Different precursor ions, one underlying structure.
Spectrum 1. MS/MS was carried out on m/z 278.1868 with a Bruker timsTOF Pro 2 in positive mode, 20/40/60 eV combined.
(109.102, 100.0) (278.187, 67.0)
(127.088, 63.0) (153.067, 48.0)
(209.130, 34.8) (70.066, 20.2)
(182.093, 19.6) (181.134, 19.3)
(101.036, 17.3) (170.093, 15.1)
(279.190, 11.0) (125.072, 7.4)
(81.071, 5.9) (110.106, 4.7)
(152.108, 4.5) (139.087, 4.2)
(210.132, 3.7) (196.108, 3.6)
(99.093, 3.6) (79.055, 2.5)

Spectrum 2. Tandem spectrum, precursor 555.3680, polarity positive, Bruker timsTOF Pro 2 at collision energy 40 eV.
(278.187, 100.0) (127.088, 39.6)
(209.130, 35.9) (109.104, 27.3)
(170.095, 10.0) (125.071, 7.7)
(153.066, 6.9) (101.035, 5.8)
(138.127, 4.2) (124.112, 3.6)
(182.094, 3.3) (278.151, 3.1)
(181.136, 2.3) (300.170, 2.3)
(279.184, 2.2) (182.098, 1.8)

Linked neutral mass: 277.1795 from 278.1868 as [M+H]+, 277.1804 from 555.3680 as [2M+H]+
1. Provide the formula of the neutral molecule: C15H23N3O2
2. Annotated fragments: from the [2M+H]+ precursor, 209.130 C11H17N2O2+, 153.066 C7H9N2O2+, 127.088 C6H11N2O+, 125.071 C6H9N2O+, 109.104 C8H13+
3. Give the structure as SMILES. O=C(NC1CC12CCCCC2)N1CC(=O)N(C2CC2)C1
